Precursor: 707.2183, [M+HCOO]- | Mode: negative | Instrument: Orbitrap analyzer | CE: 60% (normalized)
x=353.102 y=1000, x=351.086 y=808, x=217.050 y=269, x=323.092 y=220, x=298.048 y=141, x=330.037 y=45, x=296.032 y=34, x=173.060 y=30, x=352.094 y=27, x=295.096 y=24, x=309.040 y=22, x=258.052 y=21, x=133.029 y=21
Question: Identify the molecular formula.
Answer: C32H38O15
Question: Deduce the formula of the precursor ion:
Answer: C33H39O17-
Question: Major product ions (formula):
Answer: 353.102 C20H17O6-; 351.086 C20H15O6-; 323.092 C19H15O5-
Question: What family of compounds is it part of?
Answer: Flavonoids
Question: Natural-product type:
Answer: Shikimates and Phenylpropanoids > Flavonoids > Flavonols
Question: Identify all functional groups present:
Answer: phenol; alcohol; glycoside; benzene ring; prenyl
Question: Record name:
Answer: Epimedoside A
Question: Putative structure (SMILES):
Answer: OC1C(O)C(C)OC(Oc2c(-c3ccc(O)cc3)oc3c(CC=C(C)C)c(OC4OC(CO)C(O)C(O)C4O)cc(O)c3c2=O)C1O
